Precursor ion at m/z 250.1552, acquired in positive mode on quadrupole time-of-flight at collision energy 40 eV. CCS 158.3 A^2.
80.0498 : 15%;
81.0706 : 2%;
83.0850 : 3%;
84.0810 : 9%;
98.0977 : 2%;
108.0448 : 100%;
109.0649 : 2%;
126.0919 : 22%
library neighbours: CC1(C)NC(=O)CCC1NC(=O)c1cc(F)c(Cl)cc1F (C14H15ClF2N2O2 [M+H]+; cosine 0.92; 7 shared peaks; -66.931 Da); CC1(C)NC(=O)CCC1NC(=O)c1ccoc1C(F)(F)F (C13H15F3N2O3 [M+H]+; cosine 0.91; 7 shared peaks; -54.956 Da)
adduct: [M+H]+
neutral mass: 249.1477
formula: C13H19N3O2
diagnostic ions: 84.0810 = tetrahydropyridinium (piperidine type)
smiles: Cc1cc[nH]c1C(=O)NC1CCC(=O)NC1(C)C
